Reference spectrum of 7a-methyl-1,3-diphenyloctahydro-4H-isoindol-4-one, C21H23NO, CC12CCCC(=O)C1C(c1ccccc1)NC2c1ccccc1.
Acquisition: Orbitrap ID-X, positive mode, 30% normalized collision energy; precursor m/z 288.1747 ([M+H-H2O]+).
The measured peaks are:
81.0695 <124> / 91.0539 <794> / 105.0695 <114> / 106.0648 <237> / 129.0695 <191> / 141.0696 <549> / 143.0852 <147> / 155.0854 <232> / 183.1168 <1000> / 232.1126 <152> / 288.1758 <317>
